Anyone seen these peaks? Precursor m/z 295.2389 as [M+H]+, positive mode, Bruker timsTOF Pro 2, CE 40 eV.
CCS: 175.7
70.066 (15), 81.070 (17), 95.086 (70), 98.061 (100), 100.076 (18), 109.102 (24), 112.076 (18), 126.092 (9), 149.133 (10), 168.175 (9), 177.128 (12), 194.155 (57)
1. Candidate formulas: C10H30N8S (+0.7 ppm), C14H31FN2O3 (-0.8 ppm), C17H30N2O2 (+3.0 ppm), C10H27FN8O (+8.3 ppm), C12H28F2N6 (-9.3 ppm); 6 CHNOPSFCl formulas within 10 ppm
2. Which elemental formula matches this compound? C17H30N2O2
3. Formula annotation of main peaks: 194.155 C12H20NO+, 98.061 C5H8NO+, 95.086 C7H11+
4. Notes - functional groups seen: urea; pyrrolidine
5. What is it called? 2-(cyclohexylmethyl)-N-(oxan-4-yl)pyrrolidine-1-carboxamide
6. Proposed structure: C1COCCC1NC(=O)N1CCCC1CC1CCCCC1
